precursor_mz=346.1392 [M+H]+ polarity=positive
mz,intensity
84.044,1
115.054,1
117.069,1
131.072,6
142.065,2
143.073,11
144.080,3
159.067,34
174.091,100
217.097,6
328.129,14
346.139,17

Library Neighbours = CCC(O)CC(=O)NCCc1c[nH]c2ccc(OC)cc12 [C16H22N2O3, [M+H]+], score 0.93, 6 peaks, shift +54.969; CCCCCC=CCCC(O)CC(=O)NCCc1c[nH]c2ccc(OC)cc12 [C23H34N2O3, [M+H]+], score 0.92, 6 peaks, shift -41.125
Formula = C17H19N3O5
Class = Organoheterocyclic compounds / Azolidines
Groups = carboxylic acid; imide; methoxy; urea; benzene ring; indole
Smiles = c1c(OC)ccc2[nH]cc(CCN3C(=O)NC(CCC(=O)O)C3=O)c12
Instrument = Orbitrap ID-X
Collision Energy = NCE 20/30/60 merged
